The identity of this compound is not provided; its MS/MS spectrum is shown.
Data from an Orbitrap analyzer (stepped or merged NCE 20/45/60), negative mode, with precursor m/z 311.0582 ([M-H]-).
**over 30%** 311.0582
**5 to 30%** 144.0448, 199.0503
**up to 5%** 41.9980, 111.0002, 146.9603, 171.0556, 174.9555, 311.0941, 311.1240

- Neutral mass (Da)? 312.0666
- What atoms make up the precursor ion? C17H12ClN2O2-
- Can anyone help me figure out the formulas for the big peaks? 144.0448 C9H6NO-
- Assign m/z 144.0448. C9H6NO-
- Neutral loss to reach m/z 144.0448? C8H6ClNO
- Indicative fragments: 41.9980 = cyanate
- Elemental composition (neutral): C17H13ClN2O2
- how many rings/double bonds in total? 12
- Detected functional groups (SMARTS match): amide, benzene ring, pyridine, furan, aryl chloride
- Identify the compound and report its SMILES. O=C(NCc1cncc(-c2ccco2)c1)c1cccc(Cl)c1
